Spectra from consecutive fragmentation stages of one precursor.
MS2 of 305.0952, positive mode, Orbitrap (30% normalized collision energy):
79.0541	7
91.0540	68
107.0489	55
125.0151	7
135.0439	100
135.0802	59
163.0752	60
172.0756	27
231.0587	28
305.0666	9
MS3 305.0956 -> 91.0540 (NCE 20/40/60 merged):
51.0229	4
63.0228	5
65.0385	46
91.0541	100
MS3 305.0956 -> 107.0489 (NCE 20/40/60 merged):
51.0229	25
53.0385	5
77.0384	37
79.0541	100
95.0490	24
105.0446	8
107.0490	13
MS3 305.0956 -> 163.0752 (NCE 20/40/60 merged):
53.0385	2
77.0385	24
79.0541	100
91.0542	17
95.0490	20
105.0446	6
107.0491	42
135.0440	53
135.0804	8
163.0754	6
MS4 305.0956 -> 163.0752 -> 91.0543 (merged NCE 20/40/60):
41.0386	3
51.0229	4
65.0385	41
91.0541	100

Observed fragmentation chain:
C15H17N2O3S+ -(C8H10N2O3S)-> C7H7+
C15H17N2O3S+ -(C8H10N2O2S)-> C7H7O+
C15H17N2O3S+ -(C5H6N2OS)-> C10H11O2+ -(C3H4O2)-> C7H7+
Q: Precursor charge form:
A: [M+H]+
Q: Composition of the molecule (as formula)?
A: C15H16N2O3S
Q: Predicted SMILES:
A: CCOC(=O)C(Sc1nc(=O)cc(C)[nH]1)c1ccccc1
Q: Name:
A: ETHYL 2-[(4-HYDROXY-6-METHYLPYRIMIDIN-2-YL)SULFANYL]-2-PHENYLACETATE
